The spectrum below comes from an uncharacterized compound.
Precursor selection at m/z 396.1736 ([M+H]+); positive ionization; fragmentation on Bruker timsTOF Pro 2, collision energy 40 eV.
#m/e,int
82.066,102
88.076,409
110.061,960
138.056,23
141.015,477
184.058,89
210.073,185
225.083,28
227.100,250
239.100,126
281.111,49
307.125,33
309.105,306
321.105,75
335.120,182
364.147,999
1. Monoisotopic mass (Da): 395.1657
2. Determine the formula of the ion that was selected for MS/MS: C19H24F2N3O4+
3. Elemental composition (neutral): C19H23F2N3O4
4. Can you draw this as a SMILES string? COCCN1CC(C(=O)N2CCN(C(=O)c3c(F)cccc3F)CC2)CC1=O
5. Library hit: 4-[4-(2,6-difluorobenzoyl)piperazine-1-carbonyl]-1-(2-methoxyethyl)pyrrolidin-2-one
